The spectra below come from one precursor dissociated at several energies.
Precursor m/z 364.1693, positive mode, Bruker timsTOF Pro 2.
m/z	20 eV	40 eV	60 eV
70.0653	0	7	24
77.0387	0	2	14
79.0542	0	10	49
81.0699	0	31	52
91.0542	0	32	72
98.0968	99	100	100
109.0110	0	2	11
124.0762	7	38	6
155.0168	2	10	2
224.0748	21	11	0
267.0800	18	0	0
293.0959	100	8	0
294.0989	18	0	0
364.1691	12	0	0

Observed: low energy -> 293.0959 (C14H17N2O3S+) base peak; high energy -> 98.0968 (C6H12N+) base peak.
- Anyone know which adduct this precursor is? [M+H]+
- Write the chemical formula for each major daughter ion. 293.0959 C14H17N2O3S+; 267.0800 C12H15N2O3S+; 224.0748 C11H14NO2S+; 124.0762 C7H10NO+; 109.0110 C6H5S+; 98.0968 C6H12N+; 91.0542 C7H7+; 81.0699 C6H9+
- Molecular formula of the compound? C18H25N3O3S
- Report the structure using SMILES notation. O=C(NCc1ccccc1S(=O)(=O)N1CCCC1)N1CCCC2CC21
